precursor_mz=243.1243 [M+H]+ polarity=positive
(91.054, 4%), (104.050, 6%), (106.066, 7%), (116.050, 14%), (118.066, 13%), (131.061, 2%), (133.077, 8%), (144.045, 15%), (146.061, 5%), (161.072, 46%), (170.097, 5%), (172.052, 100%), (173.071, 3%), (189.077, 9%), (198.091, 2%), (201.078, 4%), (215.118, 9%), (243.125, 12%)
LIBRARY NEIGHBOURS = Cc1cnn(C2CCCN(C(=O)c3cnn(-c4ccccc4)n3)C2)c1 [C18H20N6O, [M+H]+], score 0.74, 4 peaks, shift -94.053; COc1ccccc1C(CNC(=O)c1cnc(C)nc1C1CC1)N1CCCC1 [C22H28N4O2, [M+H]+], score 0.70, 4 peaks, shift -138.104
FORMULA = C13H14N4O
SMILES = O=C(NCC1CC1)c1nn[nH]c1-c1ccccc1
INSTRUMENT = Bruker timsTOF Pro 2
COLLISION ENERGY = 20 eV
CCS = 153.8
